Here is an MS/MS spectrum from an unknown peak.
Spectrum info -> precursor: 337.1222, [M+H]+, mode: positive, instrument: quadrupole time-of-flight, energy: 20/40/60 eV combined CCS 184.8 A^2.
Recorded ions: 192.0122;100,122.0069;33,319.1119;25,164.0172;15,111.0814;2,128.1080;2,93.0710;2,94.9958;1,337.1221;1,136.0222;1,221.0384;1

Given [M+H]+, one obtains M = 337.1222 - 1.0073 = 336.1149 Da.
Of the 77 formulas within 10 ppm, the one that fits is C16H20N2O4S (+1.6 ppm, RDBE 8).
Formulas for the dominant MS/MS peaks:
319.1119 C16H19N2O3S+, loss of water (H2O)
192.0122 C9H6NO2S+, loss of C7H15NO2
164.0172 C8H6NOS+, loss of C8H15NO3
122.0069 C6H4NS+, loss of C10H17NO4
Hit: 4-methyl-2-{[(3-oxo-3,4-dihydro-2H-1,4-benzothiazin-6-yl)formamido]methyl}pentanoic acid, C16H20N2O4S, CC(C)CC(CNC(=O)c1ccc2c(c1)NC(=O)CS2)C(=O)O
